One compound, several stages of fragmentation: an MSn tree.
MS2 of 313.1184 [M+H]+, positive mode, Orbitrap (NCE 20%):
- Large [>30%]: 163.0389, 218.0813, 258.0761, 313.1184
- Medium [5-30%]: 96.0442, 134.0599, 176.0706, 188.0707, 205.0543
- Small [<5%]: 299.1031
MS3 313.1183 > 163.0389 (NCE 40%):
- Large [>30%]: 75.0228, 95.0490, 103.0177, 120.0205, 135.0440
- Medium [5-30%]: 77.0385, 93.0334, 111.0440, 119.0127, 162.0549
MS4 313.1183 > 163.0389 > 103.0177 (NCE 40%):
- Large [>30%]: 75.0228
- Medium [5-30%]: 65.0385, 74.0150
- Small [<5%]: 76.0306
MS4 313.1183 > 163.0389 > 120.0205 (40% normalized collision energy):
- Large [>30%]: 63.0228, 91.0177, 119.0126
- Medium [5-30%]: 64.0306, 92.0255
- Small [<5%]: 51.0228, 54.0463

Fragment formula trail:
C17H17N2O4+ -(C8H10N2O)-> C9H7O3+ -(C2H4O2)-> C7H3O+
C17H17N2O4+ -(C8H10N2O)-> C9H7O3+ -(C2H3O)-> C7H4O2+
Formula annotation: C17H16N2O4. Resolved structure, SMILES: COC(=O)c1ccc(C(=O)N2CC(Oc3cccnc3)C2)cc1.
